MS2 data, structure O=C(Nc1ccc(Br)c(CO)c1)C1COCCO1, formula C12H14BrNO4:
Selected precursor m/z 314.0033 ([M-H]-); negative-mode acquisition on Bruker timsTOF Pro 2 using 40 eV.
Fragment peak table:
**Minor [0-5%]** 195.941 [C7H3BrNO-] 241.982 [C9H9BrNO2-]
**Moderate [5-30%]** 72.993 101.025 [C4H5O3-] 120.045 [C7H6NO-] 199.971 [C7H7BrNO-] 269.978 [C10H9BrNO3-] 314.004 [C12H13BrNO4-]
**Major [30-100%]** 78.919 [Br-]
